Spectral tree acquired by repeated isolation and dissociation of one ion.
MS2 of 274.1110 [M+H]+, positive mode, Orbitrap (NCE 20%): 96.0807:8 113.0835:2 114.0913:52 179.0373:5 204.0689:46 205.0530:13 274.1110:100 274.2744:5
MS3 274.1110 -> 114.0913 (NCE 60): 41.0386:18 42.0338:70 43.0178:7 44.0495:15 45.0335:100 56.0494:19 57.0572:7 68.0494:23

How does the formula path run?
C12H20NO4S+ -(C6H8O3S)-> C6H12NO+
FORMULA: C12H19NO4S
SMILES: O=C(C1CCCCS1(=O)=O)N1CCOCC12CC2
